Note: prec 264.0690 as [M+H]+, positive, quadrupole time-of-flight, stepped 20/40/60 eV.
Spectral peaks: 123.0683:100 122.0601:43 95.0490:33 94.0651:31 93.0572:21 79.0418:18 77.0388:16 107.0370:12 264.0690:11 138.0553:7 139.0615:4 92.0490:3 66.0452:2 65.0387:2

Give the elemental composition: C13H13NO3S
Which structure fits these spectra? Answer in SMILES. COc1cccc(NS(=O)(=O)c2ccccc2)c1
